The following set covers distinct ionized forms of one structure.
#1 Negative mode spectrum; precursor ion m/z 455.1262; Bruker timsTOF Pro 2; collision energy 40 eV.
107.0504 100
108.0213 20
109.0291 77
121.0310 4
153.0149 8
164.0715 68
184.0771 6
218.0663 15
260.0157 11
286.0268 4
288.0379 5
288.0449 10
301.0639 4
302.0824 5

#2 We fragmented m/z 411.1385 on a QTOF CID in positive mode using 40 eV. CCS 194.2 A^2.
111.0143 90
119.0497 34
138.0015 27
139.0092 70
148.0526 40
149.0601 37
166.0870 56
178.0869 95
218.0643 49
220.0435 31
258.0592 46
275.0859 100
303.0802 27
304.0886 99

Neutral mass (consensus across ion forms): 410.1280 from 455.1262 as [M+HCOO]-, 410.1312 from 411.1385 as [M+H]+
FORMULA	C22H22N2O4S
FRAGMENTS	from the [M+H]+ precursor, 304.0886 C15H16N2O3S+, 178.0869 C10H12NO2+, 166.0870 C9H12NO2+, 139.0092 C6H5NOS+, 111.0143 C5H5NS+
SMILES	Cc1ccc(OCc2nc(CC(=O)NCC3COc4ccccc4O3)cs2)cc1
